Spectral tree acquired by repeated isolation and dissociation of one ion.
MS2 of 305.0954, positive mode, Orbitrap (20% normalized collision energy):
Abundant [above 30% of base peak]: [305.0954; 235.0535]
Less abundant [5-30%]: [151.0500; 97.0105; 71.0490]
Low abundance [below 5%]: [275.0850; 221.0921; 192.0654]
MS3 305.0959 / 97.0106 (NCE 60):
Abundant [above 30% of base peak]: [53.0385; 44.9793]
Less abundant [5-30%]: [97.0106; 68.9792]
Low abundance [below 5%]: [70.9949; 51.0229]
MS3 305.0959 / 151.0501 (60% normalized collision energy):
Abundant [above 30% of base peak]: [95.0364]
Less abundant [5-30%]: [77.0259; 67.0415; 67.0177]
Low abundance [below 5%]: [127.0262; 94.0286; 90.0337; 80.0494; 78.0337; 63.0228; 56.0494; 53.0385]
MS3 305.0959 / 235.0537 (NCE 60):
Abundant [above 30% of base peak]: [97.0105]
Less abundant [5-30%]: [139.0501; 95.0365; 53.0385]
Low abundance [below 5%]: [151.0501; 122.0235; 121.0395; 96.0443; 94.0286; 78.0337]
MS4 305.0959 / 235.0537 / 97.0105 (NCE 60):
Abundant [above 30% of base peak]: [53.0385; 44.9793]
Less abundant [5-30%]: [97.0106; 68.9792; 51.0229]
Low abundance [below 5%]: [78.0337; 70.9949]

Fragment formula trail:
C15H17N2O3S+, minus C10H12N2O3 gives C5H5S+
C15H17N2O3S+, minus C8H10OS gives C7H7N2O2+
C15H17N2O3S+, minus C4H6O gives C11H11N2O2S+, minus C6H6N2O2 gives C5H5S+
adduct: [M+H]+
formula: C15H16N2O3S
smiles: O=C(NCc1cccs1)c1ccnc(OC2CCOC2)c1
